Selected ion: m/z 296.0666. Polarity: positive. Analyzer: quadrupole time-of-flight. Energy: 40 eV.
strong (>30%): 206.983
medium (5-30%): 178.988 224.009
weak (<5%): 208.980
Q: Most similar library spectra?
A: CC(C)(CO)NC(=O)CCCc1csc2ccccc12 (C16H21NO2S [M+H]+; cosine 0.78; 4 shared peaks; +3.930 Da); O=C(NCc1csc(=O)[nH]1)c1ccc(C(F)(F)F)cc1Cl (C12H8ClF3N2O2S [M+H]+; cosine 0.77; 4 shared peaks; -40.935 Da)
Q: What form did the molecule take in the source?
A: [M+H]+
Q: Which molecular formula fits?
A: C12H13ClF3NO2
Q: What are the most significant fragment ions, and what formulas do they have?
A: 224.009 C8H6ClF3NO+, 206.983 C8H3ClF3O+, 178.988 C7H3ClF3+
Q: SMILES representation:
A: N(C(=O)c1cc(Cl)cc(C(F)(F)F)c1)C(C)CCO
Q: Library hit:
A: 3-chloro-N-[(2R)-4-hydroxybutan-2-yl]-5-(trifluoromethyl)benzamide
